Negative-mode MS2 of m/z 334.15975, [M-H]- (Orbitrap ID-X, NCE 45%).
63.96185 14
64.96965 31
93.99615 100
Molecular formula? C17H25N3O2S. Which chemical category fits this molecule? Organoheterocyclic compounds > Indoles and derivatives > Indoles. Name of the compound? naratriptan. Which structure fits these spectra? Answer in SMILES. CNS(=O)(=O)CCc1ccc2[nH]cc(C3CCN(C)CC3)c2c1.
